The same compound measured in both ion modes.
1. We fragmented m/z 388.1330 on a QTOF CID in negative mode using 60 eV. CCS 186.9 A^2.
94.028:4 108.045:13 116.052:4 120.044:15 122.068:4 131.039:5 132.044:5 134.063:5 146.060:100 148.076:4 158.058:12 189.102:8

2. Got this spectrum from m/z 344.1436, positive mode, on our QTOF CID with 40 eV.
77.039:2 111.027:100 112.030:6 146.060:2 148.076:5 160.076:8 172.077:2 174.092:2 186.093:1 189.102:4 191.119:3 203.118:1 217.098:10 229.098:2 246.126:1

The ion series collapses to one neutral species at 343.1348 from 388.1330 as [M+HCOO]-, 343.1363 from 344.1436 as [M+H]+.
Elemental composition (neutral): C18H21N3O2S. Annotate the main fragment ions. from the [M+HCOO]- precursor, 189.102 C11H13N2O-, 146.060 C9H8NO-, 132.044 C8H6NO-, 120.044 C7H6NO-, 108.045 C6H6NO-. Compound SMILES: Cc1cscc1CNC(=O)N1CC2CC(C1)c1cccc(=O)n1C2.
